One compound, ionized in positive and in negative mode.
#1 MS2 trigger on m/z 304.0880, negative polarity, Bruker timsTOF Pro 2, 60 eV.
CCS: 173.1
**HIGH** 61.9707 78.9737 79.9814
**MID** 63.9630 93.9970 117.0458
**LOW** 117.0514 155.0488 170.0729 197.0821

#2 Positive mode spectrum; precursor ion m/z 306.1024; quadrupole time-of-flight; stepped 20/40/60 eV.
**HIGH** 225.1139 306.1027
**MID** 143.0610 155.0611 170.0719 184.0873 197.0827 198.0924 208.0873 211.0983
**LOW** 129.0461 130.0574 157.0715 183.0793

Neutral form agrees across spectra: 305.0953 from 304.0880 as [M-H]-, 305.0951 from 306.1024 as [M+H]+.
{"formula": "C13H15N5O2S", "fragments": "from the [M+H]+ precursor, 225.1139 C13H13N4+; 208.0873 C13H10N3+; 197.0827 C11H9N4+; 184.0873 C11H10N3+; 170.0719 C10H8N3+", "smiles": "Cc1cc2nc(NCCS(N)(=O)=O)c3ccccc3n2n1"}
